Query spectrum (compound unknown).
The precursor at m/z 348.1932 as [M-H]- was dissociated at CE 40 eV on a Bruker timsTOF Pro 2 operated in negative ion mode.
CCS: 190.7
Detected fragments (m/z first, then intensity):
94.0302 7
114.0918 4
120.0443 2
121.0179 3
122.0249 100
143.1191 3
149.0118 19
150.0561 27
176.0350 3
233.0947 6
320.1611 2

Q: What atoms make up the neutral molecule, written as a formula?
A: C18H27N3O4
Q: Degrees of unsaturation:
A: 7
Q: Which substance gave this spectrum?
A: 2-{[(tert-butylcarbamoyl)methyl](methyl)amino}-N-(2,3-dihydro-1,4-benzodioxin-6-yl)propanamide
Q: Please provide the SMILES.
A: CC(C(=O)Nc1ccc2c(c1)OCCO2)N(C)CC(=O)NC(C)(C)C
